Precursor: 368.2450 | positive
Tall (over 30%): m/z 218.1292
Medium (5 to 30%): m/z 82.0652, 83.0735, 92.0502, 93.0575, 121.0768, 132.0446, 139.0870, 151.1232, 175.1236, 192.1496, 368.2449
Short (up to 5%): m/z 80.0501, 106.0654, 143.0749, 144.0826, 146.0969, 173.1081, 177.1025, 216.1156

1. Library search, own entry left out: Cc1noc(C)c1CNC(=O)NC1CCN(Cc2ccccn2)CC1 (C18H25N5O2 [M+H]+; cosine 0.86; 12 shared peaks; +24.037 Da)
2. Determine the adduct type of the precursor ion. [M+H]+
3. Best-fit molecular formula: C21H29N5O
4. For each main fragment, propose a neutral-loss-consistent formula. 218.1292 C12H16N3O+, 175.1236 C11H15N2+, 93.0575 C6H7N+
5. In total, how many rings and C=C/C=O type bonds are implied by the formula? 10
6. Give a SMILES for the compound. O=C(Nc1cccc(CN(C)C)c1)NC1CCN(Cc2ccccn2)CC1
7. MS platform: Bruker timsTOF Pro 2
8. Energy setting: stepped 20/40/60 eV
9. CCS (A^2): 200.5
